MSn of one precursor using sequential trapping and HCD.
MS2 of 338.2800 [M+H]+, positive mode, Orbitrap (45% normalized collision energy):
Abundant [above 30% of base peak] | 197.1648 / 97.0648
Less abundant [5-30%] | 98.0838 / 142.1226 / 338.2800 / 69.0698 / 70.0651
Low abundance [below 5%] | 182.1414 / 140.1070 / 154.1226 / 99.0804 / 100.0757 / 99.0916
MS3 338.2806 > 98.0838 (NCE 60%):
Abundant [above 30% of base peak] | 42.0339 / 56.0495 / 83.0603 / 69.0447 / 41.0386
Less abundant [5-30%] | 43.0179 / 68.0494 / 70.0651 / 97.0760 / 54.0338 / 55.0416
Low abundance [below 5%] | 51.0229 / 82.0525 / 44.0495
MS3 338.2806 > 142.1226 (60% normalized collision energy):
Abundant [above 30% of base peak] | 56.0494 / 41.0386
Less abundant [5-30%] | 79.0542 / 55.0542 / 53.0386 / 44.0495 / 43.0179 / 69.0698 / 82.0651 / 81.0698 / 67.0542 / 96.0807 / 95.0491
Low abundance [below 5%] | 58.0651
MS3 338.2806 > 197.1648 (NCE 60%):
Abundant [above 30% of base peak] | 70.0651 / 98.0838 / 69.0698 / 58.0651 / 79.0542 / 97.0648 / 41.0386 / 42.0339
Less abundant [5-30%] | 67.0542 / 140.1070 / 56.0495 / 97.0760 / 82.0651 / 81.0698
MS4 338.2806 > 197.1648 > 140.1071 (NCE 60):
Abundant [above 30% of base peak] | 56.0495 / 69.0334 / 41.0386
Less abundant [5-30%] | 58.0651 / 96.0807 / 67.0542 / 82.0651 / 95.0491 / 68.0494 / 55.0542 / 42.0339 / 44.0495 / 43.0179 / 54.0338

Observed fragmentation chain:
C19H36N3O2+ -(C14H26NO2)-> C5H10N2+
C19H36N3O2+ -(C11H20N2O)-> C8H16NO+
C19H36N3O2+ -(C8H15NO)-> C11H21N2O+ -(C3H7N)-> C8H14NO+
Q: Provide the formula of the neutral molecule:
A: C19H35N3O2
Q: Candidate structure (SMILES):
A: C(CN1CCN(CC(=O)NC2CCCC(C)C2)CC1)C1CCOC1
